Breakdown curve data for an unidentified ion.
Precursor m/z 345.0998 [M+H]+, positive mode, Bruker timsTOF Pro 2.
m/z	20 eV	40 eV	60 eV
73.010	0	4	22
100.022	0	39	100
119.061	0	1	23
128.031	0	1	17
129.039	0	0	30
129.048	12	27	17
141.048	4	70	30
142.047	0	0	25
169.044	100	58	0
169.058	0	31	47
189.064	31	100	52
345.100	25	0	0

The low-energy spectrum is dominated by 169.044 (C7H9N2OS+), the high-energy spectrum by 100.022 (C4H6NS+).
Formula: C14H15F3N4OS
Smiles: Cc1csc(N(C)C(=O)Cn2nc(C(F)(F)F)c3c2CCC3)n1
